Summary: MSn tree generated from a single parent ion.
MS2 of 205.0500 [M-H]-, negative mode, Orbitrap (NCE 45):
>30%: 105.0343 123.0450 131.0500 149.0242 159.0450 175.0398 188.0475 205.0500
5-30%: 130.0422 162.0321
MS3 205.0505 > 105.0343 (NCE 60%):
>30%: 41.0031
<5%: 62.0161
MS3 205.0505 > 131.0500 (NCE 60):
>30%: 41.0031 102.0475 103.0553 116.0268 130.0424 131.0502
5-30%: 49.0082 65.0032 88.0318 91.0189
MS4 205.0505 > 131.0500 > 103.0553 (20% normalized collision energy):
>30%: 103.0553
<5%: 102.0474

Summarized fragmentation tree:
C11H9O4- -(C2H2O3)-> C9H7O- -(CO)-> C8H7-
Q: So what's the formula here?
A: C11H10O4
Q: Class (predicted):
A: Phenylpropanoids and polyketides / Isocoumarins and derivatives
Q: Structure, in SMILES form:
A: Cc1cc(O)cc2c(=O)oc(CO)cc12
